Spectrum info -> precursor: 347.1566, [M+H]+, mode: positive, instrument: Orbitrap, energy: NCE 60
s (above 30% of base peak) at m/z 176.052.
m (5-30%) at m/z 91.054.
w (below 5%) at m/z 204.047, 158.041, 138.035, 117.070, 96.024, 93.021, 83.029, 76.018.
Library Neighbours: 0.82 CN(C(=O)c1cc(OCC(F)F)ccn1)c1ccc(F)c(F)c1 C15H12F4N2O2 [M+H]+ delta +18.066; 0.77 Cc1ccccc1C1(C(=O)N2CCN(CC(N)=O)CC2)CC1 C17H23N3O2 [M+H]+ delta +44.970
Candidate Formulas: C19H20F2N2O2 (+0.1 ppm), C11H22ClF3N6O (-0.7 ppm), C14H26N4O2S2 (-1.1 ppm), C9H27ClN8S2 (+1.3 ppm); 33 CHNOPSFCl formulas within 5 ppm
Formula: C19H20F2N2O2
Diagnostic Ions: 91.054 = benzyl/tropylium
Smiles: O=C(c1cc(OCC(F)F)ccn1)N1CCC(Cc2ccccc2)C1
